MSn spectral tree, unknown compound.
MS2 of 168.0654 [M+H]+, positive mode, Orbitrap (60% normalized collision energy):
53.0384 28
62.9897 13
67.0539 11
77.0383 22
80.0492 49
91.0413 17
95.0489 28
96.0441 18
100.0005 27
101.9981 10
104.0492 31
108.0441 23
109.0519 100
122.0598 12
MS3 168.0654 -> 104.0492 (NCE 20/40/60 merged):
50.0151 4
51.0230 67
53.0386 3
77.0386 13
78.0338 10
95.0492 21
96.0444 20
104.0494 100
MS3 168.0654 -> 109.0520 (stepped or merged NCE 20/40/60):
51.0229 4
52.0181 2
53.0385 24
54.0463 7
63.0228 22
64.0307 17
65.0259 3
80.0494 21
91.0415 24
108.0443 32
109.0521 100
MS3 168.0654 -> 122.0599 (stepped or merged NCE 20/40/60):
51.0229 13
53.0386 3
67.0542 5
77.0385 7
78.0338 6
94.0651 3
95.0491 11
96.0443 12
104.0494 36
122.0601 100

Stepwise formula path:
C8H10NO3+ -(CH4O3)-> C7H6N+
C8H10NO3+ -(C2H3O2)-> C6H7NO+
C8H10NO3+ -(CH2O2)-> C7H8NO+
Chemical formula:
C8H9NO3
Write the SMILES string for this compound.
c1cc(=O)[nH]cc1CCC(=O)O
